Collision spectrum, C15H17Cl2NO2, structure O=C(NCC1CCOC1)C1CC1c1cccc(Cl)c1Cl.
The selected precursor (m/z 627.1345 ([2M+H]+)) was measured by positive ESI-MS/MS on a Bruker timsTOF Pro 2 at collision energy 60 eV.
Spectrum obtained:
| m/z | rel. int. |
|---|---|
| 102.093 | 41 |
| 177.009 | 74 |
| 178.019 | 999 |
| 212.987 | 405 |
| 314.067 | 34 |
